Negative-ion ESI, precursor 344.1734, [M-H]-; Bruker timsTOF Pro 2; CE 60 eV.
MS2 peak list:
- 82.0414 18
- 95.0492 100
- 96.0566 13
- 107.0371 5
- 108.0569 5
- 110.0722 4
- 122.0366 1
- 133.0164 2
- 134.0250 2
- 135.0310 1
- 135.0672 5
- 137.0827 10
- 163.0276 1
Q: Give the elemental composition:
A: C17H23N5O3
Q: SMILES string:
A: CCOc1cc(CNC(=O)N2CCn3nc(C)nc3C2)ccc1OC
